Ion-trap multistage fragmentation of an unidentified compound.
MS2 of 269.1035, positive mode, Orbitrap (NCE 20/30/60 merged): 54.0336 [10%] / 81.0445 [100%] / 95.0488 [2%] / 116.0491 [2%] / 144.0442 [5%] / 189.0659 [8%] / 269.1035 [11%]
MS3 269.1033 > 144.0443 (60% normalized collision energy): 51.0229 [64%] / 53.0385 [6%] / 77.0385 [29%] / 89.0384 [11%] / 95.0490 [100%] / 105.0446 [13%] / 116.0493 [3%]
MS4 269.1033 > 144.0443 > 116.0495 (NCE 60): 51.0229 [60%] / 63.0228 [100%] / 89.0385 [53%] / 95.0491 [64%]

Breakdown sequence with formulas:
C14H13N4O2+ -(C5H7N3O)-> C9H6NO+ -(CO)-> C8H6N+
{"adduct": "[M+H]+", "formula": "C14H12N4O2", "smiles": "O=C(NCc1cnc[nH]1)c1cc(-c2ccccc2)no1"}
